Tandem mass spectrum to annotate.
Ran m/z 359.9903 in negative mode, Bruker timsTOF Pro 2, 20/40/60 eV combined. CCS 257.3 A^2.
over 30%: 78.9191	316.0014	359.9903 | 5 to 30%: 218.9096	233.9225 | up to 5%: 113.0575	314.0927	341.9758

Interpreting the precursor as [M-H]- gives M = 359.9903 + 1.0073, i.e. 360.9976 Da.
Elemental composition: C13H16BrNO4S, -2.1 ppm, RDBE 6.
Reading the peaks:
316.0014 C12H15BrNO2S-, loss of carbon dioxide (CO2)
233.9225 C6H5BrNO2S-, loss of C7H10O2
218.9096 C6H4BrO2S-, loss of C7H11NO2
78.9191 Br-, loss of C13H15NO4S; bromide
Possible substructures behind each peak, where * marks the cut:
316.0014 *CCC1CCCN1S(=O)(=O)c1cccc(Br)c1
233.9225 *N(*)S(=O)(=O)c1cccc(Br)c1
218.9096 *S(=O)(=O)c1cccc(Br)c1
Identified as O=C(O)CCC1CCCN1S(=O)(=O)c1cccc(Br)c1 (molecular formula C13H16BrNO4S).
